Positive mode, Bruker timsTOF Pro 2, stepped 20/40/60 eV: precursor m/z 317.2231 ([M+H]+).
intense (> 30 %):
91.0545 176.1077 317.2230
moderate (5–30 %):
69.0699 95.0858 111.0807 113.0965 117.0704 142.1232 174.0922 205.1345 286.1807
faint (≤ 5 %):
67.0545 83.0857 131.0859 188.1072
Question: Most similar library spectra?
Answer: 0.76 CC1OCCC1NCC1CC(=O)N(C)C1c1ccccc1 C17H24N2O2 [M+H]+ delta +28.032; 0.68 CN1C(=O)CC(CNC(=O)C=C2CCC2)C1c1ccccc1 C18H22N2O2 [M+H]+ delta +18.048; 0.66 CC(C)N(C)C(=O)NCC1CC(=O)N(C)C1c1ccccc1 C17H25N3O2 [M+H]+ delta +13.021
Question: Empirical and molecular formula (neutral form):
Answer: C19H28N2O2
Question: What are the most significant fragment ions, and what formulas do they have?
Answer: 286.1807 C18H24NO2+; 205.1345 C12H17N2O+; 176.1077 C11H14NO+; 113.0965 C7H13O+; 91.0545 C7H7+
Question: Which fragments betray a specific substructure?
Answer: 91.0545 = benzyl/tropylium
Question: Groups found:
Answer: lactam; secondary amine; benzene ring
Question: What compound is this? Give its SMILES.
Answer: CC(NCC1CC(=O)N(C)C1c1ccccc1)C1CCOCC1
